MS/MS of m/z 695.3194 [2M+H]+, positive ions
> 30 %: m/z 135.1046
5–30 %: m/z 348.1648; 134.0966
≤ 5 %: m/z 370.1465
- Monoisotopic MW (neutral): 347.1555
- Based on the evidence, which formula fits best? C19H25NO3S
- What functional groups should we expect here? methoxy, aniline nitrogen, sulfonamide, benzene ring
- Predicted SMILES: COc1ccc(C(C)C)cc1S(=O)(=O)Nc1c(C)cc(C)cc1C
- Annotated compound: 2-methoxy-5-(propan-2-yl)-N-(2,4,6-trimethylphenyl)benzene-1-sulfonamide
- Instrument: Bruker timsTOF Pro 2
- CE: 40 eV
- CCS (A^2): 250.2
